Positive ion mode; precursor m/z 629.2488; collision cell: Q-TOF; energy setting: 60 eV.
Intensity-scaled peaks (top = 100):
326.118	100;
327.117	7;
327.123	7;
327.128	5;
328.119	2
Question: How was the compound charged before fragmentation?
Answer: [2M+Na]+
Question: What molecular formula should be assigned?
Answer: C17H21NO2S
